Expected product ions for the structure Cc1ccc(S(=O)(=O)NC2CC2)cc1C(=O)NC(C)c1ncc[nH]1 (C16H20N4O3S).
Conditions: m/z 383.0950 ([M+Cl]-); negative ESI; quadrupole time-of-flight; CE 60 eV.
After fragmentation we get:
|Ion m/z|Abundance|annotation|
|:---|:---|:---|
|64.970|70|HO2S-|
|120.013|212|C3H6NO2S-|
|133.054|132||
|134.061|1000|C8H8NO-|
|154.011|107||
|155.017|456|C7H7O2S-|
|163.010|73||
|198.023|445|C8H8NO3S-|
